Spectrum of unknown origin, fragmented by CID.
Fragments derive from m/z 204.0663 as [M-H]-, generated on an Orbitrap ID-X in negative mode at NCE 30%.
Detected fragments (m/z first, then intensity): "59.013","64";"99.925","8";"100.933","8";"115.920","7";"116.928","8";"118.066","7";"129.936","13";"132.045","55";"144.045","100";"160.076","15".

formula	C11H11NO3
smiles	O=C(O)CCC1C(=O)Nc2ccccc21
